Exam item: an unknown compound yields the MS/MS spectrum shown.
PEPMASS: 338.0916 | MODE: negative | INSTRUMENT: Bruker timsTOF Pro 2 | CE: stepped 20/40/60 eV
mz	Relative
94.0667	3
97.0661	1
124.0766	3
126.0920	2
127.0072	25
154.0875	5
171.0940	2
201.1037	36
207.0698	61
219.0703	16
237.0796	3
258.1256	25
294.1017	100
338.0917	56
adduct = [M-H]-
formula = C15H18ClN3O4
smiles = CNC(=O)C12CCOCC1CN(c1ncc(C(=O)O)cc1Cl)C2
